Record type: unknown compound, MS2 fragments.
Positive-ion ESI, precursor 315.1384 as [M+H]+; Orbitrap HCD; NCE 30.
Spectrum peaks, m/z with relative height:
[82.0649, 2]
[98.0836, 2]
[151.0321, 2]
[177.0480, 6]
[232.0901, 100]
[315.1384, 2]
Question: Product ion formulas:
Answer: 232.0901 C12H14N3S+, 177.0480 C9H9N2S+
Question: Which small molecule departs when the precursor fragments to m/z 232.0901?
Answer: C3H5N3
Question: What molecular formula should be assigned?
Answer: C15H18N6S
Question: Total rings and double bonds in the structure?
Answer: 10
Question: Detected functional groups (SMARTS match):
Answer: tertiary amine; benzene ring; piperazine
Question: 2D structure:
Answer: Cn1ncnc1CN1CCN(c2nsc3ccccc23)CC1
